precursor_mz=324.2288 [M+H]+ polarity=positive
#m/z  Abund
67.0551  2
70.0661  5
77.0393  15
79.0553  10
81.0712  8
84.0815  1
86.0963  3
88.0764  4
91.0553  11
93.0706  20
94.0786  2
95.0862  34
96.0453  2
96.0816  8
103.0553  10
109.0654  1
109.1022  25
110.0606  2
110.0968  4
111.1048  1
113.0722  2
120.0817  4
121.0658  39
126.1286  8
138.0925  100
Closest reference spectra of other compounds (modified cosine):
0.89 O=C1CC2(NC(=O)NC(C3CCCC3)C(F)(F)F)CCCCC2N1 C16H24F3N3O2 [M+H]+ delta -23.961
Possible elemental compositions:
C17H29N3O3 (+2.0 ppm), C10H26FN9O2 (+6.7 ppm), C12H27F2N7O (-9.3 ppm); 15 CHNOPSFCl formulas within 10 ppm
Which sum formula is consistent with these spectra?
C17H29N3O3
Give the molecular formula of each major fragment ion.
138.0925 C8H12NO+, 121.0658 C8H9O+, 109.1022 C8H13+, 103.0553 C8H7+, 95.0862 C7H11+, 93.0706 C7H9+, 91.0553 C7H7+, 77.0393 C6H5+
Predicted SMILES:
CC1(C)CC(NC(=O)NC23CCCCC2NC(=O)C3)C(C)(C)O1
Name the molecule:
rac-1-[(3aR,7aS)-2-oxo-octahydro-1H-indol-3a-yl]-3-(2,2,5,5-tetramethyloxolan-3-yl)urea
Instrument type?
Bruker timsTOF Pro 2
Collision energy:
60 eV
CCS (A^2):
179.4
